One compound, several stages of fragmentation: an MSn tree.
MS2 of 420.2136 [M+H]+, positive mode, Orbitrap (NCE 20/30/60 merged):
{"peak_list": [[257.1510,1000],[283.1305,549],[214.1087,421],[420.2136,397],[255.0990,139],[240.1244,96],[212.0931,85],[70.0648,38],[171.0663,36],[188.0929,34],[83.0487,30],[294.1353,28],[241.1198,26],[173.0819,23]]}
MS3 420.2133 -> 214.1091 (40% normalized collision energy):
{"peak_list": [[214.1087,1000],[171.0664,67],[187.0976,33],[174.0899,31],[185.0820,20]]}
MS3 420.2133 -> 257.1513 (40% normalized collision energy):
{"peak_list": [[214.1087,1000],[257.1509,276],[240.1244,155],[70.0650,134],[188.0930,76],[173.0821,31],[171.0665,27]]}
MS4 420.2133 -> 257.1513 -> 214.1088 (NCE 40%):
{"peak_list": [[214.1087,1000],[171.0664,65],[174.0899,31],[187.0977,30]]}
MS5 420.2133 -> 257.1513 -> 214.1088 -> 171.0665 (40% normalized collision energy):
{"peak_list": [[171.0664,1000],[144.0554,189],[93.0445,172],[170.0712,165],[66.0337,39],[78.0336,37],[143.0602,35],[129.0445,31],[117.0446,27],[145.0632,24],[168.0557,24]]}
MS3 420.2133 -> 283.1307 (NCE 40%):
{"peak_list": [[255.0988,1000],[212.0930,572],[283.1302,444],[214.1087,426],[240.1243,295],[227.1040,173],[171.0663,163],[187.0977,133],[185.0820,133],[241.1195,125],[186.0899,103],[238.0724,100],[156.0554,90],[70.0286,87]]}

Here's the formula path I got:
C22H26N7O2+ -(C11H14N2O2)-> C11H12N5+
C22H26N7O2+ -(C9H9NO2)-> C13H17N6+ -(C2H5N)-> C11H12N5+ -(C2H5N)-> C9H7N4+
C22H26N7O2+ -(C8H11NO)-> C14H15N6O+
What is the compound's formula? C22H25N7O2. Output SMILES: CCOc1ccccc1NC(=O)N1CCN(c2ccc(Nc3cccnc3)nn2)CC1.
